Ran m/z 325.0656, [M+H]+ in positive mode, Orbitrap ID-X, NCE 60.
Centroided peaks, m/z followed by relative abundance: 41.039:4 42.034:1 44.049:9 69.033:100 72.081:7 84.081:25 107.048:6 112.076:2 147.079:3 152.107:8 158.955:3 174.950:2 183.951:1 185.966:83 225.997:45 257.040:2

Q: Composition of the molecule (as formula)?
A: C13H17BrN4O
Q: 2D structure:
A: CN(CC1CN(c2ncc(Br)cn2)C1)C(=O)C1CC1
